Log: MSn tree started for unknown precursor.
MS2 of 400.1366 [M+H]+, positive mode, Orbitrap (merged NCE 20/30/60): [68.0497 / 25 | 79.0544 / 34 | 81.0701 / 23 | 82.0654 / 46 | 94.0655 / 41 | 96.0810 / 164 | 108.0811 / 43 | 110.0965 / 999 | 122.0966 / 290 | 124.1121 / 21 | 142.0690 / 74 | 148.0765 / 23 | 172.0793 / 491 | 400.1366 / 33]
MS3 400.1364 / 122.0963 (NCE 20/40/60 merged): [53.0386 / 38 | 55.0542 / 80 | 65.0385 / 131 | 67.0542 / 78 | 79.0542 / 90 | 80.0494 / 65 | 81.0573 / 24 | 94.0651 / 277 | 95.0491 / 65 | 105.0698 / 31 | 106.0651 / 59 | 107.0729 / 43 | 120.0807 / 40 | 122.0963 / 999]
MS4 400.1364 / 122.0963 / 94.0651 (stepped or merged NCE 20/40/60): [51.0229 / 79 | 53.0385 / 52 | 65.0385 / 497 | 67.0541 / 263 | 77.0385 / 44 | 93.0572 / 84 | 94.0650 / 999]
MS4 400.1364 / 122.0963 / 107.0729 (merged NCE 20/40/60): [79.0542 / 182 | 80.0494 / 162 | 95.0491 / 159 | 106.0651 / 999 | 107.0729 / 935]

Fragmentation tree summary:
C17H26N3O4S2+, minus C9H14N2O4S2 gives C8H12N+, minus C2H4 gives C6H8N+
C17H26N3O4S2+, minus C9H14N2O4S2 gives C8H12N+, minus CH3 gives C7H9N+
{"formula": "C17H25N3O4S2", "smiles": "CCNS(=O)(=O)c1ccc(C(=O)N=S2(=O)CCCC3(CCCN3)C2)cc1"}
